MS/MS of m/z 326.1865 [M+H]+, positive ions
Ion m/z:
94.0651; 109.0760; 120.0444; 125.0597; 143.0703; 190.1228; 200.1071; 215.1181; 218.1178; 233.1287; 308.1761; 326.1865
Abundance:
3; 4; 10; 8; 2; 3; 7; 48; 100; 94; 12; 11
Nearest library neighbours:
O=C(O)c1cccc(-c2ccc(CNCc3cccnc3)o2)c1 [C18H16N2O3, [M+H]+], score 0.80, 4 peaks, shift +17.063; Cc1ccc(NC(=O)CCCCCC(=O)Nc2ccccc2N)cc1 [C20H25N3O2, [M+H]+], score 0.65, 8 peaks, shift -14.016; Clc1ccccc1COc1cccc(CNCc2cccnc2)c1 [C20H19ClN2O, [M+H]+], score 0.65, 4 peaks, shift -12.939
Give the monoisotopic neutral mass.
325.1790
Formula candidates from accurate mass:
C19H23N3O2 (+0.6 ppm), C9H21F2N9O2 (+1.8 ppm), C14H26F3N3S (-2.2 ppm), C13H29Cl2N5 (-2.4 ppm), C16H24FN3O3 (-2.9 ppm); 13 CHNOPSFCl formulas within 5 ppm
Formula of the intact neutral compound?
C19H23N3O2
To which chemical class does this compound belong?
Benzenoids > Benzene and substituted derivatives > Anilides
What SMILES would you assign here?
Nc1ccccc1NC(=O)CCCCCC(=O)Nc1ccccc1
Instrument:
Orbitrap ID-X
Which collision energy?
20% (normalized)
